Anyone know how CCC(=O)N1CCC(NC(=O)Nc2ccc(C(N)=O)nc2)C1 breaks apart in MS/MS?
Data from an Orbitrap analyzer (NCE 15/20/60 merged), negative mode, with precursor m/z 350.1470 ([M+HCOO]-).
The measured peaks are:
over 30% at m/z 136.051 [C6H6N3O-] / 304.142 [C14H18N5O3-].
5 to 30% at m/z 93.045 [C5H5N2-] / 41.998 [CNO-].
